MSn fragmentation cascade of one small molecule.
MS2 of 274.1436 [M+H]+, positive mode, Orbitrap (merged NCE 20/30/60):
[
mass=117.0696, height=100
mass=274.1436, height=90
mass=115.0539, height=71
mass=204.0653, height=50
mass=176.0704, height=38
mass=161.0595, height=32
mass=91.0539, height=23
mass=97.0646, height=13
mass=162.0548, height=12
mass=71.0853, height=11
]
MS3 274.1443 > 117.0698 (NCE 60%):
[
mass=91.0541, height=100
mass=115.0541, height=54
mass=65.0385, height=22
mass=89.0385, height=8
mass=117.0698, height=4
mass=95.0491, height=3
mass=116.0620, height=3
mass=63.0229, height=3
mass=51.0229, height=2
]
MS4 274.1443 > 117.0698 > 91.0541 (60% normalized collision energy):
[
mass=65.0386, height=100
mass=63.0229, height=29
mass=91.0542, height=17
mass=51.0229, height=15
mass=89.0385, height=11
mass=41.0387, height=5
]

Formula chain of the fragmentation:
C16H20NO3+ -(C7H11NO3)-> C9H9+ -(C2H2)-> C7H7+
1. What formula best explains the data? C16H19NO3
2. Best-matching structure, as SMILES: CCC1(C(=O)N2CCc3c(cccc3C(=O)O)C2)CC1
